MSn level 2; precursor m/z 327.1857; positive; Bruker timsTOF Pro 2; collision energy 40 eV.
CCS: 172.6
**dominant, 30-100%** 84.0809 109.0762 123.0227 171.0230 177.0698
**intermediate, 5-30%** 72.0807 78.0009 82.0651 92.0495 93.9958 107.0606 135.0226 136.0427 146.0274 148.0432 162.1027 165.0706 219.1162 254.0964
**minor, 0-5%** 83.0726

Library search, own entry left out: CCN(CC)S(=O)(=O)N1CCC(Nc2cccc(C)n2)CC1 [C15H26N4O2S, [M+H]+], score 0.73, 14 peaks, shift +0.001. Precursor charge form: [M+H]+. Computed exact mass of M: 326.1776. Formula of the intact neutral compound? C15H26N4O2S. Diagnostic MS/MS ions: 84.0809 = tetrahydropyridinium (piperidine type). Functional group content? sulfonamide, pyridine, piperidine. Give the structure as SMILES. Cc1cccc(NC2CCN(S(=O)(=O)N(C)C(C)C)CC2)n1.
